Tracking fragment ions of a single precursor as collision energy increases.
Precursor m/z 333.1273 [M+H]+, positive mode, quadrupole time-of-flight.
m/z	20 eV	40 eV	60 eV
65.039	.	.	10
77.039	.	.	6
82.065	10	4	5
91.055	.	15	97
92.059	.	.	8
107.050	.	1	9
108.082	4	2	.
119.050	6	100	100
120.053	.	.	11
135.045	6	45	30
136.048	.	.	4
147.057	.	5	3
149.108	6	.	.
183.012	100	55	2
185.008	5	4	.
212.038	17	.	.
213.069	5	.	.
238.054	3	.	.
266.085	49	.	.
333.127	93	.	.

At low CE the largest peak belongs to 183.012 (C8H7O3S+); by high CE, 119.050 (C8H7O+) is largest.
FRAGMENTS	266.085 C13H16NO3S+, 212.038 C9H10NO3S+, 183.012 C8H7O3S+, 119.050 C8H7O+, 91.055 C7H7+
FORMULA	C17H20N2O3S
SMILES	O=S(=O)(c1ccc2c(c1)CCO2)N1CCC(n2cccc2)CC1
